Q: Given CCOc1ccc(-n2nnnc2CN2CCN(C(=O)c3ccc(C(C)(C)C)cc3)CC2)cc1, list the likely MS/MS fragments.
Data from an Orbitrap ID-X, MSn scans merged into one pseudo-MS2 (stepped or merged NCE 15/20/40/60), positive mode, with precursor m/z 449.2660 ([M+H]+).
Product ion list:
* 161.096;100 C11H13O+
* 259.180;77 C16H23N2O+
* 146.072;16 C10H10O+
* 105.070;14 C8H9+
* 91.054;11 C7H7+
* 118.078;8 C9H10+
* 449.266;6 C25H33N6O2+
* 117.070;5 C9H9+
* 103.054;2 C8H7+
* 79.054;2 C6H7+
* 204.138;2 C13H18NO+
* 175.086;2
